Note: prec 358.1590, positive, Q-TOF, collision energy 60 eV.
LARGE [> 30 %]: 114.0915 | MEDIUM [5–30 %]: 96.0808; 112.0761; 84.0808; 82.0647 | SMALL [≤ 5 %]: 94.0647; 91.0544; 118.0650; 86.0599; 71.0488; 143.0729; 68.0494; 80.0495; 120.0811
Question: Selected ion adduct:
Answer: [M+H]+
Question: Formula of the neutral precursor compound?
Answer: C19H23N3O2S
Question: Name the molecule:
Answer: 2-(3-hydroxypiperidin-1-yl)-N-{3-[(pyridin-2-ylsulfanyl)methyl]phenyl}acetamide
Question: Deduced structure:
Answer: c1ccc(NC(=O)CN2CCCC(O)C2)cc1CSc1ccccn1
